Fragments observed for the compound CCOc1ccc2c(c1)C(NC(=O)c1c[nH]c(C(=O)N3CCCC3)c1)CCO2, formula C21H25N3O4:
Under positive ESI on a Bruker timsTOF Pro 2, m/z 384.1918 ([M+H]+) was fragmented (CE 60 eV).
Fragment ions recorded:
major: 121.0657,149.0606,103.0550
moderate: 91.0551,93.0707,177.0916,77.0397,131.0499,107.0498,120.0085,137.0355
minor: 94.0293,148.0522,98.0606,79.0556,105.0706
Collision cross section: 202.7
